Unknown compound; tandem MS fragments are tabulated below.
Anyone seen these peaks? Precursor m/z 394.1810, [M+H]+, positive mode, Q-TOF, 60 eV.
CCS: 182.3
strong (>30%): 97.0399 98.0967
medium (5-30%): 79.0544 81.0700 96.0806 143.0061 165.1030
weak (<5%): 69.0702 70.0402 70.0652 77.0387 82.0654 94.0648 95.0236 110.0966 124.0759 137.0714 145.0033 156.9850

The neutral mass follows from [M+H]+ as 394.1810 - 1.0073 = 393.1737 Da.
Q: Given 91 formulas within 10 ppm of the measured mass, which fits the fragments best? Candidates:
C19H25ClFN5O +1.4 ppm, 100%
C18H25FN5O2P +1.9 ppm, 100%
C17H24FN7OS -2.5 ppm, 100%
C15H27N3O9 -2.6 ppm, 98%
While C19H25ClFN5O and C18H25FN5O2P explain an equal share of the peaks, the assignment goes to C19H25ClFN5O (+1.4 ppm, RDBE 9).
Formulas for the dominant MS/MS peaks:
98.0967 C6H12N+, loss of C13H14ClFN4O
97.0399 C4H5N2O+, loss of C15H21ClFN3
96.0806 C6H10N+, loss of C13H16ClFN4O
81.0700 C6H9+, loss of C13H17ClFN5O
79.0544 C6H7+, loss of C13H19ClFN5O
Rough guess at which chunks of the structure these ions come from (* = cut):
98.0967 *CC1CCN(*)CC1
96.0806 *CC1CCN(*)CC1
This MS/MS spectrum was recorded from CC(C)(CNC(=O)N1CCC(Cn2ccnn2)CC1)c1ccc(F)cc1Cl, which has the formula C19H25ClFN5O.
